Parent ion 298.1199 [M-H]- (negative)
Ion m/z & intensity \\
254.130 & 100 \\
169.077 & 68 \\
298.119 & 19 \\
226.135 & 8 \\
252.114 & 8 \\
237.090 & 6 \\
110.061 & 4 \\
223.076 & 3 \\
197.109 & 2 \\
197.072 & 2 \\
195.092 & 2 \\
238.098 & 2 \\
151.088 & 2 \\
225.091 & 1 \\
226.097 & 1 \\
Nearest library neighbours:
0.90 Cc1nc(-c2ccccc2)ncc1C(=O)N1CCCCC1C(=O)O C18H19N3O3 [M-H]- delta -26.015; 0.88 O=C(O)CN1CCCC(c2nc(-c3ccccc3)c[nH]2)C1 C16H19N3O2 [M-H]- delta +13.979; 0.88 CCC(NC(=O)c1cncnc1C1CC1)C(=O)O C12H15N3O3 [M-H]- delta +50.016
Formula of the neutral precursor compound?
C16H17N3O3
In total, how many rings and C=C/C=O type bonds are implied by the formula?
10
Write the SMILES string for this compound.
O=C(O)C(C)N(C)C(=O)c1cnc(-c2ccccc2)nc1C
Chemical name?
2-[N-methyl-1-(4-methyl-2-phenylpyrimidin-5-yl)formamido]propanoic acid
MS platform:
Bruker timsTOF Pro 2
CE:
20/40/60 eV combined
CCS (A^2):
177.1
